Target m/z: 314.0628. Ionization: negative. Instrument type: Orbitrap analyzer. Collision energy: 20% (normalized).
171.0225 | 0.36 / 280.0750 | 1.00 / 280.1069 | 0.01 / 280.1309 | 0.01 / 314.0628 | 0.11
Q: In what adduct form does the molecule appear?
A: [M-H]-
Q: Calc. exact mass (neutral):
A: 315.0711
Q: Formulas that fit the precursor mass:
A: C13H18NO4PS (+2.1 ppm), C10H8F3N7O2 (+2.9 ppm), C12H17N3O3S2 (-3.4 ppm); 31 CHNOPSFCl formulas within 5 ppm
Q: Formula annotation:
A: C12H17N3O3S2
Q: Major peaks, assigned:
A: 171.0225 C6H7N2O2S-
Q: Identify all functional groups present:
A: aniline nitrogen, sulfonamide, benzene ring
Q: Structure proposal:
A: NS(=O)(=O)c1ccc(NC(=S)NCC2CCCO2)cc1
Q: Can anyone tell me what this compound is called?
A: 4-({[(tetrahydro-2-furanylmethyl)amino]carbothioyl}amino)benzenesulfonamide
